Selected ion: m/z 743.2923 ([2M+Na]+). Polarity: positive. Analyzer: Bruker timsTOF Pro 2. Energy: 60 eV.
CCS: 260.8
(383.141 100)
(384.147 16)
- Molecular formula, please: C19H24N2O3S
